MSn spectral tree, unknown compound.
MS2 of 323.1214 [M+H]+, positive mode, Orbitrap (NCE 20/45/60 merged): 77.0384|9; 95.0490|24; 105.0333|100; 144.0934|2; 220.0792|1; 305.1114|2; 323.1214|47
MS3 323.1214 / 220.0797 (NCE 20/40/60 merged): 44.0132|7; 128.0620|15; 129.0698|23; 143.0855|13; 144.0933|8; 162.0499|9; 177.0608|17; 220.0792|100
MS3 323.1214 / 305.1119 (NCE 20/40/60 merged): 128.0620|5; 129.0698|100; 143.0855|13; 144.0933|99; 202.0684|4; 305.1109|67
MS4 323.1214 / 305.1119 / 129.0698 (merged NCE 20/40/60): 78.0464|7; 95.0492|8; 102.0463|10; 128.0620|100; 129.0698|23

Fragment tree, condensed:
C19H19N2OS+, minus H2O gives C19H17N2S+
Q: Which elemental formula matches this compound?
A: C19H18N2OS
Q: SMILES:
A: Cc1cc(C)c(-c2csc(NC(=O)c3ccccc3)n2)c(C)c1
Q: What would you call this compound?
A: INH6
